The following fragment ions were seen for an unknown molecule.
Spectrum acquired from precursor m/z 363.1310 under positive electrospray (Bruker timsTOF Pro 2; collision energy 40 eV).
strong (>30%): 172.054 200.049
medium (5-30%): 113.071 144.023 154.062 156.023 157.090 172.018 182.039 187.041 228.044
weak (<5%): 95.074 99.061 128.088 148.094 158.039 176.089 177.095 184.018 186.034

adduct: [M+H]+
formula: C14H20F2N4O3S
smiles: O=C(COc1nsnc1N1CCOCC1)NCC1CCCC1(F)F
